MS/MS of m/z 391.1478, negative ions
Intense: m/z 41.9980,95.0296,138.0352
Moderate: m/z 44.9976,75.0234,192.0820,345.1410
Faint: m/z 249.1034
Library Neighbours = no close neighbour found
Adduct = [M+HCOO]-
Neutral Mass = 346.1493
Candidate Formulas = C19H20F2N2O2 (+0.9 ppm), C9H27ClN8S2 (+2.1 ppm), C11H27FN4O3S2 (-3.7 ppm), C9H21F3N8OS (-4.4 ppm), C14H20F6N2O (+4.7 ppm); 33 CHNOPSFCl formulas within 5 ppm
Formula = C19H20F2N2O2
Fragments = 345.1410 C19H19F2N2O2-; 95.0296 C6H4F-; 41.9980 CNO-
Neutral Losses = CH2O2 (formic acid from the adduct) to 345.1410
Smiles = CC(C)(CNC(=O)c1cccc(F)c1)CNC(=O)c1cccc(F)c1
Instrument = Orbitrap ID-X
Collision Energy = NCE 60%
